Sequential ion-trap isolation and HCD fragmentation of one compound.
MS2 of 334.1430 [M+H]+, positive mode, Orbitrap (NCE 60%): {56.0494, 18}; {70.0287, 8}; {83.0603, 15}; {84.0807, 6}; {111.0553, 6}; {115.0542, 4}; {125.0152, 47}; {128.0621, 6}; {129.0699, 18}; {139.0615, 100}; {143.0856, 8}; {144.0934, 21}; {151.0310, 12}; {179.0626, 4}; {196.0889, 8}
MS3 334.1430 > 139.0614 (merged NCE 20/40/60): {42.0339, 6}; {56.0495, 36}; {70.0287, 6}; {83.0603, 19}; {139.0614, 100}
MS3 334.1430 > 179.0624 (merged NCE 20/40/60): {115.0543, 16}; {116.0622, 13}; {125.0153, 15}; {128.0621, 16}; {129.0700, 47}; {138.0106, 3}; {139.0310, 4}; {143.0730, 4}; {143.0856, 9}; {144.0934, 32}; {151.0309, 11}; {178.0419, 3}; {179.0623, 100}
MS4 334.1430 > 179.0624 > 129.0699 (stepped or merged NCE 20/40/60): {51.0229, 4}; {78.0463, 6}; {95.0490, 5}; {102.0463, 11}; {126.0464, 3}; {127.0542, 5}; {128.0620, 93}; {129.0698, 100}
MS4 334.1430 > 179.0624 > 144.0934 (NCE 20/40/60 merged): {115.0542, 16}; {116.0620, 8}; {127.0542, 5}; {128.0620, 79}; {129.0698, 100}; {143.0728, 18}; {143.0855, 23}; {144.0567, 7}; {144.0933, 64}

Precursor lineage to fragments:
C16H21ClN5O+ -(C11H14ClN)-> C5H7N4O+
C16H21ClN5O+ -(C5H9N5O)-> C11H12Cl+ -(CH3Cl)-> C10H9+
C16H21ClN5O+ -(C5H9N5O)-> C11H12Cl+ -(Cl)-> C11H12+
Question: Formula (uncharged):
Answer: C16H20ClN5O
Question: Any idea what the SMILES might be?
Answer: Cc1c(NC(=O)N2CCC(c3ccc(Cl)cc3)CC2)nnn1C
Question: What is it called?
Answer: 4-(4-chlorophenyl)-N-(1,5-dimethyl-1H-1,2,3-triazol-4-yl)piperidine-1-carboxamide
